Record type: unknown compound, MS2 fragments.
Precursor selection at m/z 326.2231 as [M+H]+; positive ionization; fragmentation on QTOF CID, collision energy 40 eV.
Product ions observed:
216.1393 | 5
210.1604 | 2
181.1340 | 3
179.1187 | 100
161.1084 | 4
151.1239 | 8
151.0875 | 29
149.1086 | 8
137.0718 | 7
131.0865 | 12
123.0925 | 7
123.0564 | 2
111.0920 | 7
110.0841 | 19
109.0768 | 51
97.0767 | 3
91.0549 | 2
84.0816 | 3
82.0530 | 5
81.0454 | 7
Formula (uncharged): C20H27N3O. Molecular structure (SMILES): CCn1ccnc1C1OCCCC1NCC1Cc2ccccc2C1. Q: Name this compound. (2S,3S)-N-[(2,3-dihydro-1H-inden-2-yl)methyl]-2-(1-ethyl-1H-imidazol-2-yl)oxan-3-amine.
